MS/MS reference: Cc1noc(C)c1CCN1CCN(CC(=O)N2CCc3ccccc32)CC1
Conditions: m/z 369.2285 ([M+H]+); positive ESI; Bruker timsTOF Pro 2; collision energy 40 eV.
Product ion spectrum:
Large (30-100%): 124.076 [C7H10NO+]	222.161 [C12H20N3O+]
Medium (5-30%): 70.066 [C4H8N+]	82.066 [C5H8N+]	98.084 [C5H10N2+]	111.092 [C6H11N2+]	179.119 [C10H15N2O+]	181.134 [C10H17N2O+]
Collision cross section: 188.2
